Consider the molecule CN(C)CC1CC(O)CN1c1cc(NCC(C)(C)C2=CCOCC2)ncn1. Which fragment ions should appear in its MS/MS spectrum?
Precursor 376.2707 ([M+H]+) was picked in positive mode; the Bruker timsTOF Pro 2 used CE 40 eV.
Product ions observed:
peak_mz = np.array([166.098, 177.090, 193.109, 205.109, 206.117, 301.203, 331.213, 376.271])
h = np.array([2, 4, 20, 17, 22, 5, 100, 4])
assignment = ["C8H12N3O+", "", "C9H13N4O+", "C10H13N4O+", "", "C17H25N4O+", "C18H27N4O2+", "C20H34N5O2+"]
CCS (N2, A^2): 199.2
